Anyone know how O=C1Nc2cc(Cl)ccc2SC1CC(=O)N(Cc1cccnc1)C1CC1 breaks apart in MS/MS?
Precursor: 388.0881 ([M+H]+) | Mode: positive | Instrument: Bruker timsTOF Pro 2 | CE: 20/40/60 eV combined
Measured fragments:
{"mass": [197.978,388.088,169.983,149.108,239.988,92.050,221.978,132.081,183.999,94.066,211.993,193.983,120.077,149.030,134.006,130.065], "intensity": [1.00,0.75,0.58,0.55,0.32,0.13,0.13,0.06,0.05,0.05,0.05,0.04,0.03,0.02,0.02,0.02], "label": ["C8H5ClNOS+","C19H19ClN3O2S+","C7H5ClNS+","C9H13N2+","C10H7ClNO2S+","C6H6N+","C10H5ClNOS+","C9H10N+","C8H7ClNS+","C6H8N+","C9H7ClNOS+","C9H5ClNS+","","C8H7NS+","C7H4NS+","C9H8N+"]}
